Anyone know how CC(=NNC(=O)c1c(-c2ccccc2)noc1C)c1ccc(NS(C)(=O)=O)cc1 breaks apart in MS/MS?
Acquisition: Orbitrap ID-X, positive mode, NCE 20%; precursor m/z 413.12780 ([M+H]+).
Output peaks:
s (30-100%):
413.12802 [C20H21N4O4S+]
m (5-30%):
144.04432 [C9H6NO+] 186.05499 [C11H8NO2+] 196.04275 [C9H10NO2S+] 211.05370 [C9H11N2O2S+] 218.09278 371.11753 [C18H19N4O3S+]
w (0-5%):
160.07572 [C10H10NO+] 176.08222 [C9H10N3O+]
